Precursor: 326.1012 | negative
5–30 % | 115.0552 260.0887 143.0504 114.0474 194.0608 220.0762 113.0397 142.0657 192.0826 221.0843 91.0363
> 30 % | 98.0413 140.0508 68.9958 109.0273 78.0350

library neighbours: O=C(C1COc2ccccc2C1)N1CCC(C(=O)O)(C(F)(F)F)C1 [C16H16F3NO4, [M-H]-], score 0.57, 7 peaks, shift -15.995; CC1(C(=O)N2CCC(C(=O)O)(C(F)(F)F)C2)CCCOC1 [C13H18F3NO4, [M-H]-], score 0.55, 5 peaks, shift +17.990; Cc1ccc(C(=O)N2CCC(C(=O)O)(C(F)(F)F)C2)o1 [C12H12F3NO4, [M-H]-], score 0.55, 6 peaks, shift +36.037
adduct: [M-H]-
neutral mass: 327.1082
candidate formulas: C12H22ClNO7 (0.0 ppm), C16H16F3NO3 (+0.8 ppm), C10H17F3N5O2P (+3.9 ppm), C13H18ClN5O3 (-4.1 ppm), C16H19F2NO2S (-6.1 ppm); 54 CHNOPSFCl formulas within 10 ppm
formula: C16H16F3NO3
rdbe: 8
groups: carboxylic acid; amide; benzene ring; pyrrolidine; trifluoromethyl
smiles: O=C(c1ccc2c(c1)CCC2)N1CCC(C(=O)O)(C(F)(F)F)C1
instrument: Bruker timsTOF Pro 2
collision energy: 60 eV
ccs: 177.0
